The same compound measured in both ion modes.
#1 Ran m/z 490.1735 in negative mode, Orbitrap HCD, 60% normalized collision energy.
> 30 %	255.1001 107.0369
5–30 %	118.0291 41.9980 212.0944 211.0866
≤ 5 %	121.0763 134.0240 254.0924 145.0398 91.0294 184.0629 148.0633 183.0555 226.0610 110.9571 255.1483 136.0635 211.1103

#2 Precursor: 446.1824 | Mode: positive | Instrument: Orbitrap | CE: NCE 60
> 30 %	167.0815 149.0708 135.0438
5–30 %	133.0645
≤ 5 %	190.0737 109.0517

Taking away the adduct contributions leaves 445.1753 from 490.1735 as [M+HCOO]-; 445.1751 from 446.1824 as [M+H]+.
formula: C24H23N5O4
fragments: from the [M+H]+ precursor, 190.0737 C10H10N2O2+; 149.0708 C8H9N2O+; 135.0438 C8H7O2+
smiles: COc1ccc(-c2nnc(COc3ccc(NC(=O)c4n[nH]c5c4CCCC5)cc3)o2)cc1
